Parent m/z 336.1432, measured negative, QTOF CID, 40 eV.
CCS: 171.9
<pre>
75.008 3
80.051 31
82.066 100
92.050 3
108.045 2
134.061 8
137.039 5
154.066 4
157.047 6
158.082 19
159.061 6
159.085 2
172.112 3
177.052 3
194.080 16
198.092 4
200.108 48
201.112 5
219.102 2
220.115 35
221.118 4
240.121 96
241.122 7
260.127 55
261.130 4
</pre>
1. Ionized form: [M-H]-
2. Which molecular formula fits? C15H22F3NO4
3. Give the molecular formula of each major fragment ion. 260.127 C13H17F3NO-, 240.121 C13H16F2NO-, 158.082 C7H12NO3-, 82.066 C5H8N-, 80.051 C5H6N-
4. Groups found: carboxylic acid, amide, methoxy, pyrrolidine, trifluoromethyl
5. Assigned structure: COCC1(C(=O)O)CCCN1C(=O)C1CCCC(C(F)(F)F)C1
6. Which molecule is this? 2-(methoxymethyl)-1-[3-(trifluoromethyl)cyclohexanecarbonyl]pyrrolidine-2-carboxylic acid
